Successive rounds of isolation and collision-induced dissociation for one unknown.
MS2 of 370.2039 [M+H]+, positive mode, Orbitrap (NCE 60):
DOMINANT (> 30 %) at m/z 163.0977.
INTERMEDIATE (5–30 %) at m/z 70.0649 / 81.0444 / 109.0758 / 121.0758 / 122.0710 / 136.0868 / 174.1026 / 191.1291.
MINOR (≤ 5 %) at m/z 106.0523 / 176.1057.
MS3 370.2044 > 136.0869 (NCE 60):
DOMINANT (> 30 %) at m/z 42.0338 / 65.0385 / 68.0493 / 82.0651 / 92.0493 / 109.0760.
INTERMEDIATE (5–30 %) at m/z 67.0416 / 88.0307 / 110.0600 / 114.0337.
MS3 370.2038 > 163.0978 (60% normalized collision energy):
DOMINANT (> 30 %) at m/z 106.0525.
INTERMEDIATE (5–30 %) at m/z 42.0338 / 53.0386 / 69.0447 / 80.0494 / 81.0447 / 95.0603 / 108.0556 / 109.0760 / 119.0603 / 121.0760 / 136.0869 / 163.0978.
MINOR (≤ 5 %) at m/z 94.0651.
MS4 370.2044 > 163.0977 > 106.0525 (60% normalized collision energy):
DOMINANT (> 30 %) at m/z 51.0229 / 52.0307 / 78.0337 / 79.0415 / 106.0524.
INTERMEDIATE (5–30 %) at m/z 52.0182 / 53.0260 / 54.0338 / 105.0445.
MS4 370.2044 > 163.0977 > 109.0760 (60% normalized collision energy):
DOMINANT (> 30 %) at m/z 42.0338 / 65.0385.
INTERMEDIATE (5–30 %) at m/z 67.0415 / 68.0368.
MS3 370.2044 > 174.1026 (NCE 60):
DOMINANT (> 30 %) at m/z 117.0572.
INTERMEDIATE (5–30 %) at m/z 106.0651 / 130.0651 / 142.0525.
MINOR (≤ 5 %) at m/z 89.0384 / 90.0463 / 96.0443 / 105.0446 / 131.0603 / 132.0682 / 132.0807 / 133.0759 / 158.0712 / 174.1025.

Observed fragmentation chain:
C20H25FN5O+ -(C13H15FN2O)-> C7H10N3+
C20H25FN5O+ -(C12H14FNO)-> C8H11N4+ -(C2H5N2)-> C6H6N2+
C20H25FN5O+ -(C12H14FNO)-> C8H11N4+ -(C2H2N2)-> C6H9N2+
C20H25FN5O+ -(C10H13FN2O)-> C10H12N3+
1. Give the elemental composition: C20H24FN5O
2. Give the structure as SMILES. c1(C(=O)N2CCCc3cc(F)ccc32)nc(C)c(C)c(N2CCC(N)C2)n1
